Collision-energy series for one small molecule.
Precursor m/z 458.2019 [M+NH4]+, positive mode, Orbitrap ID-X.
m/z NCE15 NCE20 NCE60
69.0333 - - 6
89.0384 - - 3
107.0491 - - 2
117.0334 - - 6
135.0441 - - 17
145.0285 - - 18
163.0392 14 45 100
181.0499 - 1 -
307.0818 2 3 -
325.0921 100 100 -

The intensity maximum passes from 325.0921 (C15H17O8+) at low energy to 163.0392 (C9H7O3+) at high energy.
What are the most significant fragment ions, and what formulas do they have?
325.0921 C15H17O8+; 163.0392 C9H7O3+; 145.0285 C9H5O2+; 135.0441 C8H7O2+
Molecular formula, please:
C21H28O10
Name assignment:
Grandidentoside
Molecular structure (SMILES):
c1(O)ccc(C=CC(=O)OC2C(OC3CCCCC3O)OC(CO)C(O)C2O)cc1O
Which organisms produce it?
Populus grandidentata
